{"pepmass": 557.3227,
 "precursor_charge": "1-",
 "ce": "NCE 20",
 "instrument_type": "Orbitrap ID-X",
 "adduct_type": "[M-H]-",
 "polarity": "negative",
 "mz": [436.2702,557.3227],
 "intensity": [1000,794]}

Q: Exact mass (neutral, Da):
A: 558.3318
Q: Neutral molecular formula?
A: C32H42N6O3
Q: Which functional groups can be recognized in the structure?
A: alcohol, tertiary amine, aniline nitrogen, benzene ring, pyridine, morpholine, imidazole
Q: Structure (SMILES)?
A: n1(Cc2nc(C)ccc2O)c(NCCCN2CCOCC2)nc2ccc(CNc3cc(C)ccc3CCCO)cc21
